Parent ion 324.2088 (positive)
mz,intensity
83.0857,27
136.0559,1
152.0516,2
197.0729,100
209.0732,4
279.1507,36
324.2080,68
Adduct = [M+H]+
Formula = C17H26FN3O2
Neutral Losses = C2H7N (dimethylamine or ethylamine) to 279.1507
Smiles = CCC(CC)(CNC(=O)C(=O)Nc1ccc(F)c(C)c1)N(C)C
Instrument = Bruker timsTOF Pro 2
Collision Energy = 20 eV
Ccs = 185.3
